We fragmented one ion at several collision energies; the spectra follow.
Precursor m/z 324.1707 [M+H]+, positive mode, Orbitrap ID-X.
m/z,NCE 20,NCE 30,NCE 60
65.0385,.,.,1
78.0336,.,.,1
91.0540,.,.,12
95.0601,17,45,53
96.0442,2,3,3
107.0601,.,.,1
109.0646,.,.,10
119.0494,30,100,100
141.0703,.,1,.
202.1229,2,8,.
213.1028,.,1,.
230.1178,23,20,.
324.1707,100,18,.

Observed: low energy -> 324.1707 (C19H22N3O2+) base peak; high energy -> 119.0494 (C8H7O+) base peak.
Fragment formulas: 230.1178 C14H16NO2+, 119.0494 C8H7O+, 95.0601 C5H7N2+, 91.0540 C7H7+. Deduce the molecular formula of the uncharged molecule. C19H21N3O2. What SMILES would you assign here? Cc1ccc(C(=O)N2CCCC(C(=O)Nc3ccncc3)C2)cc1.
